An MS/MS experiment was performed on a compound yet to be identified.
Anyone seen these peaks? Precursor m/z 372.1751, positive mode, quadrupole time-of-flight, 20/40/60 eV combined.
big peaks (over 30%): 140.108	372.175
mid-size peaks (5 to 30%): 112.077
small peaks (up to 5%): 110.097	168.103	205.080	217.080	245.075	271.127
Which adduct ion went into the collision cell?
[M+H]+
What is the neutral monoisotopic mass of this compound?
371.1667
Q: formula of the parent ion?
C20H26N3O2S+
What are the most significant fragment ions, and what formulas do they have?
205.080 C11H13N2S+, 140.108 C8H14NO+, 112.077 C6H10NO+
Which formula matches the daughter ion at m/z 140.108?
C8H14NO+
Identify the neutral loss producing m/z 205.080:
C9H13NO2
State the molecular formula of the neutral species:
C20H25N3O2S
RDBE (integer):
10
Substructure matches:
amide; tertiary amine; benzene ring; morpholine; thiazole
Give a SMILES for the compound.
Cc1cccc(Cc2cnc(NC(=O)CN3CCOC4(CCC4)C3)s2)c1
Best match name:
N-{5-[(3-methylphenyl)methyl]-1,3-thiazol-2-yl}-2-{5-oxa-8-azaspiro[3.5]nonan-8-yl}acetamide
